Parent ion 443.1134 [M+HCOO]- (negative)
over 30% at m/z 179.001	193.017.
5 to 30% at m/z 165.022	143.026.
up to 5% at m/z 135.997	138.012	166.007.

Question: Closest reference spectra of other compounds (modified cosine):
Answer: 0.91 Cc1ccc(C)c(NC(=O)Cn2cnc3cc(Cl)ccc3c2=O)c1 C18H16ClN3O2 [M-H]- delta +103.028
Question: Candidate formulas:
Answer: C20H19ClN4O3 (+1.6 ppm), C15H24F2N2O4S2 (+1.6 ppm), C10H14F4N10O3 (-8.7 ppm), C13H26Cl2F2N2O5 (-8.8 ppm), C16H23ClN6S2 (+9.5 ppm); 189 CHNOPSFCl formulas within 10 ppm
Question: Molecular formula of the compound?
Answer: C20H19ClN4O3
Question: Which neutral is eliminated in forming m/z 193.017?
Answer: C12H14N2O4
Question: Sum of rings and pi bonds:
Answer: 13
Question: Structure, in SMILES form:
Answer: NC(=O)CCN(Cc1ccccc1)C(=O)Cn1cnc2cc(Cl)ccc2c1=O
Question: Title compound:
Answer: 3-[N-benzyl-2-(7-chloro-4-oxo-3,4-dihydroquinazolin-3-yl)acetamido]propanamide
Question: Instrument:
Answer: Bruker timsTOF Pro 2
Question: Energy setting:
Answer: 60 eV
Question: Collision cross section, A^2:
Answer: 207.0
